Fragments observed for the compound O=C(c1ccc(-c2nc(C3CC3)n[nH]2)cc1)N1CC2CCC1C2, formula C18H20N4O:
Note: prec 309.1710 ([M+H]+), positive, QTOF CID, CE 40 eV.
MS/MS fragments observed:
Major [over 30%]: m/z 212.083 [C12H10N3O+]
Moderate [5 to 30%]: m/z 81.070 [C6H9+], 184.088 [C11H10N3+], 186.103 [C11H12N3+], 229.109 [C12H13N4O+], 309.173 [C18H21N4O+]
Minor [up to 5%]: m/z 79.055 [C6H7+], 198.103, 241.110 [C13H13N4O+]
CCS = 181.8
